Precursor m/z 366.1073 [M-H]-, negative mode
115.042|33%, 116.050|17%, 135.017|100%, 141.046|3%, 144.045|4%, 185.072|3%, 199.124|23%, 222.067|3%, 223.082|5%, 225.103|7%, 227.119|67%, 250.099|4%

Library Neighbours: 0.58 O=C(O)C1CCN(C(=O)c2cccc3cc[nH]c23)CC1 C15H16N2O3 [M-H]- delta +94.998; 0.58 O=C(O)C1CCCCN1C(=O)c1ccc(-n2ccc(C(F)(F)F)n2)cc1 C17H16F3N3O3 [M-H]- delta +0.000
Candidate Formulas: C17H16F3N3O3 (+0.5 ppm), C14H23ClFN3O3S (+3.6 ppm), C13H23FN3O4PS (+4.0 ppm); 105 CHNOPSFCl formulas within 10 ppm
Formula: C17H16F3N3O3
Smiles: O=C(O)C1CCCCN1C(=O)c1cccc(-n2ccc(C(F)(F)F)n2)c1
Instrument: Bruker timsTOF Pro 2
Collision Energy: 60 eV
Ccs: 182.7
